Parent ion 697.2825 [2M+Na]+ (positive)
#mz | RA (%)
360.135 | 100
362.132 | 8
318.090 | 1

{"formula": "C16H23N3O3S", "instrument": "Bruker timsTOF Pro 2", "collision_energy": "40 eV", "ccs": "250.7"}
